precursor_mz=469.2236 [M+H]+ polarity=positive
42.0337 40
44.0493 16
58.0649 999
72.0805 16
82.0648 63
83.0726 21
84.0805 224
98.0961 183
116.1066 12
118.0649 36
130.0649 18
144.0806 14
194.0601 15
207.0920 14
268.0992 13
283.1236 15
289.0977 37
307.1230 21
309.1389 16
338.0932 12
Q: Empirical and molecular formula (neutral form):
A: C28H28N4O3
Q: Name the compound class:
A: Macrolactams
Q: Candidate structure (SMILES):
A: CN(C)CC1CCn2cc(c3ccccc32)C2=C(C(=O)NC2=O)c2cn(c3ccccc23)CCO1
Q: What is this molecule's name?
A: Ruboxistaurin
Q: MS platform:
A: Orbitrap ID-X
Q: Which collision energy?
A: NCE 60
